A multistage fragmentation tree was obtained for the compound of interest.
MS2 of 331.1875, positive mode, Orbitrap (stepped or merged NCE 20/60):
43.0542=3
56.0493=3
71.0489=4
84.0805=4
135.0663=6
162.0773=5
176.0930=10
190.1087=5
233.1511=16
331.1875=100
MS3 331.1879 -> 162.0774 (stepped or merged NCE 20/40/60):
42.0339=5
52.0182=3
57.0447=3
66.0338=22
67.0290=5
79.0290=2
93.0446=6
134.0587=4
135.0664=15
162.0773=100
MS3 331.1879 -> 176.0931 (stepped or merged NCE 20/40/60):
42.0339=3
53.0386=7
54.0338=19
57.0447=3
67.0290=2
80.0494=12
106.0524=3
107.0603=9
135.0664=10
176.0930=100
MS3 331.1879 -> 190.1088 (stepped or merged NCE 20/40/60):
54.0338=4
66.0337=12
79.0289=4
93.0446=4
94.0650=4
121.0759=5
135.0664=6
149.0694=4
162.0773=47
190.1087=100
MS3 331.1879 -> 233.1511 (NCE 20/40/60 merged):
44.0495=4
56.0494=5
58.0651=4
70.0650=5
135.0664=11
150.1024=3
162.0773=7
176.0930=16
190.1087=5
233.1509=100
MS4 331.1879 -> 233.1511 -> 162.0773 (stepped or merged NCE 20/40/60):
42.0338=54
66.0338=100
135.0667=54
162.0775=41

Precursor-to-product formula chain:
C16H23N6O2+ -(C9H15NO2)-> C7H8N5+
C16H23N6O2+ -(C8H13NO2)-> C8H10N5+
C16H23N6O2+ -(C7H11NO2)-> C9H12N5+
C16H23N6O2+ -(C5H6O2)-> C11H17N6+ -(C4H9N)-> C7H8N5+
Adduct: [M+H]+
Formula: C16H22N6O2
Smiles: Cc1nnc2ccc(N3CCCN(C(=O)C4CCOC4)CC3)nn12
